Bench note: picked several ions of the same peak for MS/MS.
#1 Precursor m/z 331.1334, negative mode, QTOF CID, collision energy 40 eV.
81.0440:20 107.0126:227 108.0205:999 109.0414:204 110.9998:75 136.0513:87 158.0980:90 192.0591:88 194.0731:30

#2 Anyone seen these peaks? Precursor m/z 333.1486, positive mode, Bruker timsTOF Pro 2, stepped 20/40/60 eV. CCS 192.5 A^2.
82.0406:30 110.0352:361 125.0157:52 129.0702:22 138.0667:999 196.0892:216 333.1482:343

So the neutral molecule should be 332.1407 from 331.1334 as [M-H]-; 332.1413 from 333.1486 as [M+H]+.
Formula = C17H21ClN4O
Fragments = from the [M+H]+ precursor, 196.0892 C11H15ClN+; 138.0667 C6H8N3O+; 125.0157 C7H6Cl+; 110.0352 C4H4N3O+; 82.0406 C3H4N3+
Name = 4-(4-chlorophenyl)-N-(1-ethyl-1H-pyrazol-4-yl)piperidine-1-carboxamide
Smiles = CCn1cc(NC(=O)N2CCC(c3ccc(Cl)cc3)CC2)cn1
